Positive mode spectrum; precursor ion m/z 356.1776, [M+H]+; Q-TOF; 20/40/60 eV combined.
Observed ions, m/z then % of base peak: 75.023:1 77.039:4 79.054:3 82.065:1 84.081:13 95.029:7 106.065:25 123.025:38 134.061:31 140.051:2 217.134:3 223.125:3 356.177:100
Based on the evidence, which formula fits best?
C20H22FN3O2
Structure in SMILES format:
C1CN(C(=O)Cc2ccc(C)nc2)CCC1NC(=O)c1ccccc1F
